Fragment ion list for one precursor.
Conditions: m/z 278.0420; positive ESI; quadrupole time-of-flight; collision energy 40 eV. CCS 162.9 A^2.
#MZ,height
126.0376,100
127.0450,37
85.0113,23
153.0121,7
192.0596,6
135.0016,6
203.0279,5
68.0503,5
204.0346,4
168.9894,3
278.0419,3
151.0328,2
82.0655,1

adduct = [M+H]+
formula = C12H11N3OS2
name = 3-[(2,4-dimethyl-1,3-thiazol-5-yl)methyl]-3H,4H-thieno[2,3-d]pyrimidin-4-one
smiles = c1(C)nc(C)sc1Cn1cnc2sccc2c1=O
